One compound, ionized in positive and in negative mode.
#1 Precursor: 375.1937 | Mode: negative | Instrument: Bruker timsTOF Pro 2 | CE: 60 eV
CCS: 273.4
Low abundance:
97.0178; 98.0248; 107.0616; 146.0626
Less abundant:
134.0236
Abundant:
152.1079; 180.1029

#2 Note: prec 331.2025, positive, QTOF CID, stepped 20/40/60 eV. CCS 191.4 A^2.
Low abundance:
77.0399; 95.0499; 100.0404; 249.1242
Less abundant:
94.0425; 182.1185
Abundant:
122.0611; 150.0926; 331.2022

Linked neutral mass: 330.1955 from 375.1937 as [M+HCOO]-, 330.1952 from 331.2025 as [M+H]+
FORMULA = C19H26N2O3
FRAGMENTS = from the [M+HCOO]- precursor, 180.1029 C10H14NO2-; 152.1079 C9H14NO-; 134.0236 C7H4NO2-
SMILES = C1(NC(=O)C2CC(=O)N(c3ccc(OCC)cc3)C2)CCCCC1
